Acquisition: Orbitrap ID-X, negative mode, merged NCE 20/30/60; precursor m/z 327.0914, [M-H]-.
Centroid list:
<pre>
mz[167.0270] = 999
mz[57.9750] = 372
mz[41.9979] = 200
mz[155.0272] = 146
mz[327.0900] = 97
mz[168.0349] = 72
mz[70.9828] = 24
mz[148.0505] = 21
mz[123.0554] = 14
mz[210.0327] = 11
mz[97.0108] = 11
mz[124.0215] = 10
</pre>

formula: C16H16N4O2S
precursor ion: C16H15N4O2S-
fragments: 168.0349 C7H8N2OS-, 167.0270 C7H7N2OS-, 155.0272 C6H7N2OS-, 41.9979 CNO-
diagnostic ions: 41.9979 = cyanate
smiles: Cc1ccc(-c2noc(CSc3nc(=O)c(C)c(C)[nH]3)n2)cc1
